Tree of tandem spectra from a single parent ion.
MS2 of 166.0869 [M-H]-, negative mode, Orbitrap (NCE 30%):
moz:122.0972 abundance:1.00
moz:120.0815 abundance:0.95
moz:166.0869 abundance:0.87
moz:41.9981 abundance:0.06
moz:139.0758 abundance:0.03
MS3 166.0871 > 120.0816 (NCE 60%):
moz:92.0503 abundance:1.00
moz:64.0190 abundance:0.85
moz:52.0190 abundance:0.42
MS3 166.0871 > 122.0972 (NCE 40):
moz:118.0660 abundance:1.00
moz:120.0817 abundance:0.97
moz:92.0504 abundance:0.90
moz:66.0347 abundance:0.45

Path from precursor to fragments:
C9H12NO2- -(CH2O2)-> C8H10N-
C9H12NO2- -(CO2)-> C8H12N-
formula	C9H13NO2
smiles	N#CC1CCCC(CC(=O)O)C1
name	2-(3-CYANOCYCLOHEXYL)ACETIC ACID
